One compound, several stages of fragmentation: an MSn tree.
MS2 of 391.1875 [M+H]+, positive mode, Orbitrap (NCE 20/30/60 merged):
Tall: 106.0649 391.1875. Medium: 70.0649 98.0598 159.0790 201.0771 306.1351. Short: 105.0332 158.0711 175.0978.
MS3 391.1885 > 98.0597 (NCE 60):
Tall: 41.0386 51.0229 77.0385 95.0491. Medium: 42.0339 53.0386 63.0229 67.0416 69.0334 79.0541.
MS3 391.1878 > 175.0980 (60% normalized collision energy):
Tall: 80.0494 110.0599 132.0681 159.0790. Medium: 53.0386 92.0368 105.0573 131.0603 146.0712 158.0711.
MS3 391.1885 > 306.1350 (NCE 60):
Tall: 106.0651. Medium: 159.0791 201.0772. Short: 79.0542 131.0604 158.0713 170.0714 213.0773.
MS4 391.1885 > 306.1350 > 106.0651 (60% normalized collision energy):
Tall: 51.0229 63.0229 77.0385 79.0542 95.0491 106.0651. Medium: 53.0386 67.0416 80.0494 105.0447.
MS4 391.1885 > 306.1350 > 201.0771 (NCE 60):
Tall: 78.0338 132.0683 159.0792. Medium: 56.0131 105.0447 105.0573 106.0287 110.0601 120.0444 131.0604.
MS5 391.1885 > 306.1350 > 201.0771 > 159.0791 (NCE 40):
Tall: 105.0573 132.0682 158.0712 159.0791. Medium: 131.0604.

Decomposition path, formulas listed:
C21H23N6O2+ -(C16H15N5O)-> C5H8NO+
C21H23N6O2+ -(C12H12N2O2)-> C9H11N4+
C21H23N6O2+ -(C4H7NO)-> C17H16N5O+ -(C10H8N4O)-> C7H8N+
C21H23N6O2+ -(C4H7NO)-> C17H16N5O+ -(C7H7N)-> C10H9N4O+ -(CNO)-> C9H9N3+
FORMULA	C21H22N6O2
SMILES	O=C(NCc1ccc(-n2ccnc2)nc1)Nc1ccc(CN2CCCC2=O)cc1
